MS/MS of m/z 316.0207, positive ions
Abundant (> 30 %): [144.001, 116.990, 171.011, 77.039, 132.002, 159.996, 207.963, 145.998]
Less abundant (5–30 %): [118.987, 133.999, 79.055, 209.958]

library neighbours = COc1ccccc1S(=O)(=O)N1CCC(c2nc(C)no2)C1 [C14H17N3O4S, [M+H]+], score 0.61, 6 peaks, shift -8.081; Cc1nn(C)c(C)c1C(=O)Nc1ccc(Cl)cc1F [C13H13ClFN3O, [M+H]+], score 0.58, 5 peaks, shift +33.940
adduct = [M+H]+
candidate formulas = C10H5F3N5O2P (+0.4 ppm), C13H11ClFNO3S (+0.6 ppm), C9H9F3NO6P (+4.7 ppm), C14H3F6NO (+4.9 ppm), C17H2F5N (+8.5 ppm); 76 CHNOPSFCl formulas within 10 ppm
formula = C13H11ClFNO3S
diagnostic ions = 77.039 = phenyl
smiles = COc1ccccc1S(=O)(=O)Nc1ccc(F)c(Cl)c1
instrument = Bruker timsTOF Pro 2
collision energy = 20/40/60 eV combined
ccs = 165.4
